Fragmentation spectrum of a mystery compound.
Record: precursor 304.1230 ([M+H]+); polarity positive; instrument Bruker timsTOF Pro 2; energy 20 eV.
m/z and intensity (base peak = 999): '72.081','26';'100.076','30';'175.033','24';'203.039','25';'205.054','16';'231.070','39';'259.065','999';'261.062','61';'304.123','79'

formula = C14H17N5OS
smiles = CC(Sc1nnc2n(C)c3ccccc3n12)C(=O)N(C)C
